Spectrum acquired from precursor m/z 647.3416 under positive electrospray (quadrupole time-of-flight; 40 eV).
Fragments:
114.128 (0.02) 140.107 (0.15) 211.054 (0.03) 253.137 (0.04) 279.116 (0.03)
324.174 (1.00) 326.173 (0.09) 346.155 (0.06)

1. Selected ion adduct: [2M+H]+
2. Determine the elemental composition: C16H25N3O2S
3. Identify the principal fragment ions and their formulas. 324.174 C16H26N3O2S+; 253.137 C13H21N2OS+; 140.107 C8H14NO+
4. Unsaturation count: 6
5. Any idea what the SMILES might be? CCNC(=O)c1cc(NC(=O)N2CCCCCCC2)c(C)s1
